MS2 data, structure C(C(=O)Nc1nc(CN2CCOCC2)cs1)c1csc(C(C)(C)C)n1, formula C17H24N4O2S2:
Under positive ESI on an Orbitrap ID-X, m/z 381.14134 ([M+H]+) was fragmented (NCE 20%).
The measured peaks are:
154.06874 8 "C8H12NS+"
182.06339 9 "C9H12NOS+"
200.08508 23 "C8H14N3OS+"
294.07301 100 "C13H16N3OS2+"
302.10898 8
381.14099 87 "C17H25N4O2S2+"
